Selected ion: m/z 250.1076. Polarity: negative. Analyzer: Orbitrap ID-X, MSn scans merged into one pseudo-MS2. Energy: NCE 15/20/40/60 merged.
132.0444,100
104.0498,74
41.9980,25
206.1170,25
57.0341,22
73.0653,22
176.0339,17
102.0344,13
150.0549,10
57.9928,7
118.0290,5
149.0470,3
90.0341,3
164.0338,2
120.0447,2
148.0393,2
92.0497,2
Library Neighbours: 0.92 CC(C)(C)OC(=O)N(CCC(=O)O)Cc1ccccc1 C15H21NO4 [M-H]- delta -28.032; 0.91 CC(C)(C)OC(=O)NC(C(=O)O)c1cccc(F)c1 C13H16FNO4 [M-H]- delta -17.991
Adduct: [M-H]-
Neutral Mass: 251.1158
Candidate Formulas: C14H18FNS (+1.9 ppm), C11H19F2NOS (-2.6 ppm), C13H17NO4 (-3.5 ppm); 5 CHNOPSFCl formulas within 5 ppm
Formula: C13H17NO4
Fragments: 132.0444 C8H6NO-; 104.0498 C7H6N-; 41.9980 CNO-
Class: Organic acids and derivatives / Carboxylic acids and derivatives
Smiles: CC(C)(C)OC(=O)NC(C(=O)O)c1ccccc1
Name: Boc-Phg-OH
